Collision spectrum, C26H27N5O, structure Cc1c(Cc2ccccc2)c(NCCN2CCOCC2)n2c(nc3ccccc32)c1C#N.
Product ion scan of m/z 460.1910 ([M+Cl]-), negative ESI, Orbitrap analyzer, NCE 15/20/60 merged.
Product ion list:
[156.056 ... 2; 180.056 ... 3; 219.067 ... 12; 247.098 ... 10; 268.086 ... 3; 269.108 ... 3; 270.102 ... 15; 283.110 ... 8; 296.118 ... 9; 309.113 ... 3; 310.122 ... 6; 324.137 ... 10; 424.214 ... 100]
